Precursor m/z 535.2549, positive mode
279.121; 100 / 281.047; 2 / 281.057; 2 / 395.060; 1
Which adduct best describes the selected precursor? [2M+Na]+
Which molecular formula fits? C14H16N4O
MS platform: Bruker timsTOF Pro 2
CE: 40 eV
CCS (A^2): 211.2
